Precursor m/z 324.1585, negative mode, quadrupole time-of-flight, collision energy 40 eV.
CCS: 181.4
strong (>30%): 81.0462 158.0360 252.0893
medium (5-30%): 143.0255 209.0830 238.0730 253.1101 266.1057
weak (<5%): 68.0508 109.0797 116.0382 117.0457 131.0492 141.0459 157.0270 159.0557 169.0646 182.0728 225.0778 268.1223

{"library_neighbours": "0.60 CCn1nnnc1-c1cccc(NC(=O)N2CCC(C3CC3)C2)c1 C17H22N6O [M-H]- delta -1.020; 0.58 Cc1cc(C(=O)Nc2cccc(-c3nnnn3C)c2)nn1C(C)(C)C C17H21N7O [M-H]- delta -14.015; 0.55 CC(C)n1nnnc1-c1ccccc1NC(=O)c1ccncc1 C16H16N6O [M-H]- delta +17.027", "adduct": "[M-H]-", "candidate_formulas": "C16H19N7O (+2.1 ppm), C11H19F4N7 (+6.1 ppm), C13H29ClN3O2P (-8.7 ppm); 33 CHNOPSFCl formulas within 10 ppm", "formula": "C16H19N7O", "smiles": "CCn1nc(C)cc1C(=O)Nc1cccc(-c2nnnn2CC)c1"}
